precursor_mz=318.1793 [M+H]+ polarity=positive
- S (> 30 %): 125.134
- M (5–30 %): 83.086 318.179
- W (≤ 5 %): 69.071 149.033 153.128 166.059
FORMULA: C15H22F3N3O
PRECURSOR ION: C15H23F3N3O+
GROUPS: amide; imidazole; trifluoromethyl
SMILES: CC1CCC(C)(C(=O)NCc2nc(C(F)(F)F)c[nH]2)C1(C)C
INSTRUMENT: Bruker timsTOF Pro 2
COLLISION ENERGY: 20/40/60 eV combined
CCS: 175.5
